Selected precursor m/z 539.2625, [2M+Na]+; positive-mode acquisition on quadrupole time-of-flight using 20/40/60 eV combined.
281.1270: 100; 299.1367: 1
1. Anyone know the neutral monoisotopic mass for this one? 258.1368
2. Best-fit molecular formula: C15H18N2O2
3. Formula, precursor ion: C30H36N4NaO4+
4. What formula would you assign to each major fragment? 281.1270 C15H18N2NaO2+
